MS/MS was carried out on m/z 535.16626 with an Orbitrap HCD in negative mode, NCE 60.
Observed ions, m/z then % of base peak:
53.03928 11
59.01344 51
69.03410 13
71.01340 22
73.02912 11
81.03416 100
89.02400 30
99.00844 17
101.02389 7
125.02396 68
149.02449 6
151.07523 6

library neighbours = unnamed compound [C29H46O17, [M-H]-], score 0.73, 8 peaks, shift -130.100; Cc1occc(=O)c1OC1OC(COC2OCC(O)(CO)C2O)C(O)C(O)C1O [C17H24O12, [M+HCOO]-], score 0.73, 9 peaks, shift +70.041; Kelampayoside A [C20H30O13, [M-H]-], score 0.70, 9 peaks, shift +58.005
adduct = [M+HCOO]-
candidate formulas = C15H31FN6O7S2 (+0.2 ppm), C26H32ClFN2S2 (+0.2 ppm), C21H30O13 (-1.2 ppm), C20H33F3O6S2 (+2.0 ppm), C19H30ClF3N2O7 (-2.7 ppm); 185 CHNOPSFCl formulas within 5 ppm
formula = C21H30O13
class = Carbohydrates and carbohydrate conjugates
smiles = C=CC1C(OC2OC(COC3OCC(O)(CO)C3O)C(O)C(O)C2O)OC=C2C(=O)OCCC21
name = 6'-O-beta-D-Apiofuranosylsweroside
main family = Caprifoliaceae
